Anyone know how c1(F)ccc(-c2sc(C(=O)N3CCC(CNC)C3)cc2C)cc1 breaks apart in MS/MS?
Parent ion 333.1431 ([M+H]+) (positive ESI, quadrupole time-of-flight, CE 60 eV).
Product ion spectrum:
127.055 81
145.046 22
146.054 151
147.061 999
191.034 35
219.028 230
Ion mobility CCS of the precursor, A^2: 184.8
